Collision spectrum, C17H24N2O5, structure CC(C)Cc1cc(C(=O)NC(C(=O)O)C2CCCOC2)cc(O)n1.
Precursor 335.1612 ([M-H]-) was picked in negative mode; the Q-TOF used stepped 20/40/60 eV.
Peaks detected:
# above 30% of base peak
150.093 [C9H12NO-] 291.172 [C16H23N2O3-] 335.162 [C17H23N2O5-]
# 5-30%
122.098 [C8H12N-]
# below 5%
263.177 [C15H23N2O2-]
CCS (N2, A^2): 191.2
